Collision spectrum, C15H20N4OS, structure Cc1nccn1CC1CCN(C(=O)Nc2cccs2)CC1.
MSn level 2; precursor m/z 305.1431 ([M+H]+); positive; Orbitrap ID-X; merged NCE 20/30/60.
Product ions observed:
strong (>30%): 98.0962 305.1430
medium (5-30%): 83.0602 223.0901
weak (<5%): 44.0493 56.0493 69.0696 82.0649 126.0007 178.1339 180.1495 206.1290
